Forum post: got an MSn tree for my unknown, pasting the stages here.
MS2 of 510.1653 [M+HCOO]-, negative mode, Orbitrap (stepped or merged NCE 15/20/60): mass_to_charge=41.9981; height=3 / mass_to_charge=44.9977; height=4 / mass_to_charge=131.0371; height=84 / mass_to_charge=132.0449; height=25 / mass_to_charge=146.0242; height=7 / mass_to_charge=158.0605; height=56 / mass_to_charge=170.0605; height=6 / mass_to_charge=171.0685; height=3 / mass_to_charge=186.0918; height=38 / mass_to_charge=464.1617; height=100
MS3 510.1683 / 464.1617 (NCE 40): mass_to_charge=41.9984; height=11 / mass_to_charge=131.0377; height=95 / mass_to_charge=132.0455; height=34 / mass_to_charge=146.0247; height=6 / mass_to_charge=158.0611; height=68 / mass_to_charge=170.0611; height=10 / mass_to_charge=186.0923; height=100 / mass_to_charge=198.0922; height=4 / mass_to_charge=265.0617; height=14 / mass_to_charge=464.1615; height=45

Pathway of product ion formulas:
C29H24N3O6-, minus CH2O2 gives C28H22N3O4-
Question: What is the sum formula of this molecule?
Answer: C28H23N3O4
Question: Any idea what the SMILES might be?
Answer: O=C1Nc2ccccc2C1C1CCN(C(=O)c2cccc(N3C(=O)c4ccccc4C3=O)c2)CC1
